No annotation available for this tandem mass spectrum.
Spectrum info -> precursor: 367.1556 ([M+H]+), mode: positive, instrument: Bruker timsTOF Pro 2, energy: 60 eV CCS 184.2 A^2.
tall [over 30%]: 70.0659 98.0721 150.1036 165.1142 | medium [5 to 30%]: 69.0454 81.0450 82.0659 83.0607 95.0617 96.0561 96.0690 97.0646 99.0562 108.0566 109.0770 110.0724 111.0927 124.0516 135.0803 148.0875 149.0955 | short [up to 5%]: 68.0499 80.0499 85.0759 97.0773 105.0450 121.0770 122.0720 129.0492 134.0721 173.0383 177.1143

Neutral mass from [M+H]+: 367.1556 - 1.0073 = 366.1483 Da.
A 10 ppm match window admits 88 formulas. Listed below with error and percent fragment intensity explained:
C12H23FN6O4S -0.6 ppm, 100%
C15H19F5N4O +1.2 ppm, 100%
C10H17F3N10O2 -1.3 ppm, 100%
C13H16F2N10O +1.8 ppm, 100%
C15H22N6O3S +2.5 ppm, 99%
Coverage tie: C15H22N6O3S and C15H19F5N4O. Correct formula C15H22N6O3S, mass error +2.5 ppm, RDBE 8.
Candidate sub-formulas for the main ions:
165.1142 C8H13N4+, loss of C7H10N2O3S
150.1036 C8H12N3+, loss of C7H11N3O3S
111.0927 C6H11N2+, loss of C9H12N4O3S
110.0724 C5H8N3+, loss of C10H15N3O3S
108.0566 C5H6N3+, loss of C10H17N3O3S
98.0721 C4H8N3+, loss of C11H15N3O3S
70.0659 C4H8N+, loss of C11H15N5O3S
Here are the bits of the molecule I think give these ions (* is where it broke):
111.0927 *c1c[nH]c(C(C)C)n1
110.0724 *CN(*)c1ccnn1C
108.0566 *CN(*)c1ccnn1C
98.0721 *N(*)c1ccnn1C
Formula C15H22N6O3S - structure CC(C)c1nc(S(=O)(=O)NC2CCCN(c3ccnn3C)C2=O)c[nH]1.
